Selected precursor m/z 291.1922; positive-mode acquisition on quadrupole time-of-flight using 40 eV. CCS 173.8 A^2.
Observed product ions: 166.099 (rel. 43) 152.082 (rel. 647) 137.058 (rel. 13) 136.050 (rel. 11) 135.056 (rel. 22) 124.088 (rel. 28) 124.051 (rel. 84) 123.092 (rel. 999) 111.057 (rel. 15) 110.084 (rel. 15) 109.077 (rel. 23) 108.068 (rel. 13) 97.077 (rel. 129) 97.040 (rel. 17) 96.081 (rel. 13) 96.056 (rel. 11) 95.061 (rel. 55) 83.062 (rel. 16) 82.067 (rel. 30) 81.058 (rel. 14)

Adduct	[M+H]+
Formula	C14H22N6O
Smiles	CCc1nn(C)cc1NC(=O)NC(C)c1cnn(C)c1C
